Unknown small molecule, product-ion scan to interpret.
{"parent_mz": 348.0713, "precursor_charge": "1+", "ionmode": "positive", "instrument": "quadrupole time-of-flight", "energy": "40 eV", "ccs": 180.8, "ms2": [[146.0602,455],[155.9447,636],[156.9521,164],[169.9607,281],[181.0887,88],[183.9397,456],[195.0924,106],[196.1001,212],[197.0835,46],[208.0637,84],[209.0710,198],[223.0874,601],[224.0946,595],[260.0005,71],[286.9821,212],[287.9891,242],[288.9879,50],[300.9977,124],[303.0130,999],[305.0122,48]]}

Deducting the [M+H]+ adduct from the precursor gives 348.0713 - 1.0073 = 347.0640 Da.
The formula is C16H18BrN3O (+2.0 ppm, RDBE 9).
Fragment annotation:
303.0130 C14H12BrN2O+, loss of dimethylamine or ethylamine (C2H7N)
224.0946 C14H12N2O+, loss of C2H7BrN
223.0874 C14H11N2O+, loss of C2H8BrN
183.9397 C6H3BrNO+, loss of C10H16N2
155.9447 C5H3BrN+, loss of C11H16N2O
With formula C16H18BrN3O, the structure that explains the spectrum is Cc1cc(CN(C)C)cc(NC(=O)c2ncccc2Br)c1.
